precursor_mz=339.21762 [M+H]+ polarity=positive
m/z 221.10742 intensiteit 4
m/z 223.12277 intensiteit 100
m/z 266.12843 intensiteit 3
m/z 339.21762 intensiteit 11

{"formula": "C20H26N4O", "class": "Quinolines and derivatives / Indoloquinolines", "groups": "tertiary amine; urea; benzene ring; indole", "smiles": "CCN(CC)C(=O)NC1C=C2c3cccc4[nH]cc(c34)CC2N(C)C1", "name": "Lisuride", "instrument": "Orbitrap ID-X", "collision_energy": "NCE 20%"}
